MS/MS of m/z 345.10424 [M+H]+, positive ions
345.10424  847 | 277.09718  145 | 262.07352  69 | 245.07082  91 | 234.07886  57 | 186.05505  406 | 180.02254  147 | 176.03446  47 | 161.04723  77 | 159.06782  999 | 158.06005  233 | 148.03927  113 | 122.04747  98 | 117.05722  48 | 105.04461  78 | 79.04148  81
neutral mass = 344.0972
formula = C18H14F2N2O3
fragments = 277.09718 C17H13N2O2+, 186.05505 C11H8NO2+, 159.06782 C10H9NO+, 158.06005 C10H8NO+, 148.03927 C8H6NO2+
smiles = COc1ccc2nccc(C(=O)Nc3cccc(OC(F)F)c3)c2c1
name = N-[3-(difluoromethoxy)phenyl]-6-methoxyquinoline-4-carboxamide
instrument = Orbitrap ID-X
collision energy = stepped or merged NCE 20/45/60
